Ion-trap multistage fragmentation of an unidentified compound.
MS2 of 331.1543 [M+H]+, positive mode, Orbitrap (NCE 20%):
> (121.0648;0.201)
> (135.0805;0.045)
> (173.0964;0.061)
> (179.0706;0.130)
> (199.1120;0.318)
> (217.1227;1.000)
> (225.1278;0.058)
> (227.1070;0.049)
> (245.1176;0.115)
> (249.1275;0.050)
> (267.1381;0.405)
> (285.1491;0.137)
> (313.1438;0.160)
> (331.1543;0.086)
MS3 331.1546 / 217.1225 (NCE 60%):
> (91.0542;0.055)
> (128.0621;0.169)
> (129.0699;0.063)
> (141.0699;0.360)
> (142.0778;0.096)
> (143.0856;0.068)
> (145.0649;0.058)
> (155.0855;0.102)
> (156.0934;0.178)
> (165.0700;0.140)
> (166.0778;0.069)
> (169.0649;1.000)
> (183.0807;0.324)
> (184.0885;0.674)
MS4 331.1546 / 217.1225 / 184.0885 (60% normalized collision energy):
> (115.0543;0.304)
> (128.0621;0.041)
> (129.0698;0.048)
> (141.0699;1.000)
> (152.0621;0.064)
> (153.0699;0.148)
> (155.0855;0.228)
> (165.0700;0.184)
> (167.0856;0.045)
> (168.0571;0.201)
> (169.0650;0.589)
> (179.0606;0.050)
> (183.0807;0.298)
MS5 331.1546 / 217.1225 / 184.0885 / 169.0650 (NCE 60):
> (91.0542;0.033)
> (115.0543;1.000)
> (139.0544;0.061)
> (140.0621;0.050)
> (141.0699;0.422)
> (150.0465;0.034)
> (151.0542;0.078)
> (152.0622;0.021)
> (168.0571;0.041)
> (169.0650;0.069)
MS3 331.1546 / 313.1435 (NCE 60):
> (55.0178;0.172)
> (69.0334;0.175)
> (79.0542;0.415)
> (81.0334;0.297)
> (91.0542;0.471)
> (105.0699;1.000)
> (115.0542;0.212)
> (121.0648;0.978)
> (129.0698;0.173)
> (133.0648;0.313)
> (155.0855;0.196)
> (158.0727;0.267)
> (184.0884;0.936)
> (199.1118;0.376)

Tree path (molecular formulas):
C19H23O5+, minus C5H6O3 gives C14H17O2+, minus CH5O gives C13H12O+, minus CH3 gives C12H9O+
C19H23O5+, minus H2O gives C19H21O4+
Question: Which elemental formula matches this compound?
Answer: C19H22O5
Question: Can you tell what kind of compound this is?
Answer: Prenol lipids / Terpene lactones
Question: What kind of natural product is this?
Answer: Terpenoids; Diterpenoids
Question: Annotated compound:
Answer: 5'-(furan-3-yl)-4a-hydroxy-4,7-dimethylspiro[5,6,7,8a-tetrahydro-1H-naphthalene-8,3'-oxolane]-2,2'-dione
Question: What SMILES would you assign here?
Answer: CC1=CC(=O)CC2C1(O)CCC(C)C21CC(c2ccoc2)OC1=O
Question: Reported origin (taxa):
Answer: Croton schiedeanus
